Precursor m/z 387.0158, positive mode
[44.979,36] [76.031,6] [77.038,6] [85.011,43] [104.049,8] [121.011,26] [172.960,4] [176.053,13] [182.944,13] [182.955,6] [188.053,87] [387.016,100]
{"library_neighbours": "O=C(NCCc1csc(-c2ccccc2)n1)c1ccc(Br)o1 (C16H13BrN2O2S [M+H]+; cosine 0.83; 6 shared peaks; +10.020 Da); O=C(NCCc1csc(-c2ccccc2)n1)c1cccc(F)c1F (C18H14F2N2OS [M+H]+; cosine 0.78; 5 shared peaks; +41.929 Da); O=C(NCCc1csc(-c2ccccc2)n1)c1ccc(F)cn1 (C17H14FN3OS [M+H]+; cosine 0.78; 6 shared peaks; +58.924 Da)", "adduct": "[M+H]+", "formula": "C18H15BrN2OS", "fragments": "188.053 C11H10NS+, 182.944 C7H4BrO+, 176.053 C10H10NS+, 104.049 C7H6N+, 77.038 C6H5+", "diagnostic_ions": "77.038 = phenyl", "smiles": "Cc1nc(-c2ccccc2)sc1CNC(=O)c1cccc(Br)c1", "instrument": "Orbitrap ID-X, MSn scans merged into one pseudo-MS2", "collision_energy": "NCE 20/40/45/60 merged"}
